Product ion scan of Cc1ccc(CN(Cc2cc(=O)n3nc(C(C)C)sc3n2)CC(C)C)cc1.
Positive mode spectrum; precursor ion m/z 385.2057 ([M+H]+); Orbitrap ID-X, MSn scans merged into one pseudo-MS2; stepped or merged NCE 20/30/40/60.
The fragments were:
51.0229 15 C4H3+
53.0385 4 C4H5+
77.0384 21 C6H5+
79.0541 21 C6H7+
82.0286 5
95.0490 12
103.0541 11 C8H7+
105.0697 100 C8H9+
115.0541 4 C9H7+
139.0542 7
153.0571 4
166.0651 6
167.0729 22
168.0807 36
186.0912 45
223.0647 11 C9H11N4OS+
242.1537 11
279.1272 17 C13H19N4OS+
281.1429 6 C13H21N4OS+
385.2055 5 C21H29N4OS+
